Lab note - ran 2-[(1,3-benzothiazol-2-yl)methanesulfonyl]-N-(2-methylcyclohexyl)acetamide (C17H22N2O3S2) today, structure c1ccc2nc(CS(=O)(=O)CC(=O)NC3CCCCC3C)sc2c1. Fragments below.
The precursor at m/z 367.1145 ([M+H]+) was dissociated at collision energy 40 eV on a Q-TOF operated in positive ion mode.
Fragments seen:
271.0211 : 43, 253.9939 : 115, 192.0304 : 22, 190.0325 : 299, 164.0169 : 33, 162.0375 : 104, 151.0248 : 38, 150.0179 : 50, 149.0296 : 709, 148.0221 : 999, 104.0498 : 25, 97.1017 : 93
